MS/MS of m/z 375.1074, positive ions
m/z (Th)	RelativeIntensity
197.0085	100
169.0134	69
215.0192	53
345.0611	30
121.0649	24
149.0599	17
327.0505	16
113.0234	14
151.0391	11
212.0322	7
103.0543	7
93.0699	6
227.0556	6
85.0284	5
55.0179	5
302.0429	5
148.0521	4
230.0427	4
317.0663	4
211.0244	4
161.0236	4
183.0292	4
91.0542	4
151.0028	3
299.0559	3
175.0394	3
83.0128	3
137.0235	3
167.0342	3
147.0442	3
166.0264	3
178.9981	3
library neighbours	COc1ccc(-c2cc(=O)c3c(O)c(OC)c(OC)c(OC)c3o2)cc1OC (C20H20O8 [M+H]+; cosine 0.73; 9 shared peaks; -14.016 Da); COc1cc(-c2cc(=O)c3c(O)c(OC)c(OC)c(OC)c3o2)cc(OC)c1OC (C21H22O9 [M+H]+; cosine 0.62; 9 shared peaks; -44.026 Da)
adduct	[M+H]+
candidate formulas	C21H15FN4S (-0.1 ppm), C19H18O8 (-0.1 ppm), C11H22N2O10S (+1.6 ppm), C10H15ClF4N8O (+2.1 ppm), C16H19FO9 (-3.2 ppm); 73 CHNOPSFCl formulas within 5 ppm
formula	C19H18O8
fragments	345.0611 C17H13O8+, 327.0505 C17H11O7+, 317.0663 C16H13O7+, 299.0559 C16H11O6+, 91.0542 C7H7+
np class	Shikimates and Phenylpropanoids > Flavonoids > Flavones
smiles	COc1cccc(O)c1-c1cc(=O)c2c(O)c(OC)c(OC)c(OC)c2o1
name	Skullcapflavone II
instrument	Orbitrap ID-X
collision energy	NCE 60
